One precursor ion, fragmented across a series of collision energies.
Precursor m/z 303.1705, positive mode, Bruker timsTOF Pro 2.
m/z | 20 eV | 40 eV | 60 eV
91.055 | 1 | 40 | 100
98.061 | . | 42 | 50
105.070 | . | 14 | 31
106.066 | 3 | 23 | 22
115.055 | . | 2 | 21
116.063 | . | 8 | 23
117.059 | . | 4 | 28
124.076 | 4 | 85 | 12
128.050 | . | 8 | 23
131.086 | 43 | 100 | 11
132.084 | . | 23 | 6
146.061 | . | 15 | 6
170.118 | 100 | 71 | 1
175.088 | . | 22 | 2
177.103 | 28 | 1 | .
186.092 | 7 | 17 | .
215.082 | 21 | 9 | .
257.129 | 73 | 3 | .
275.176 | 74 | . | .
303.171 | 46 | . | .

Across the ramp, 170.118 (C9H16NO2+) is the base peak at the low end and 91.055 (C7H7+) at the high end.
Which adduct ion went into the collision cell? [M+H]+. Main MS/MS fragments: 275.176 C16H23N2O2+, 257.129 C15H17N2O2+, 215.082 C12H11N2O2+, 186.092 C12H12NO+, 177.103 C10H13N2O+, 175.088 C10H11N2O+, 170.118 C9H16NO2+, 146.061 C9H8NO+. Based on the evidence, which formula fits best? C17H22N2O3. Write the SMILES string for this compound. CCOC1CC(C(=O)N2CCNC(=O)C2c2ccccc2)C1.
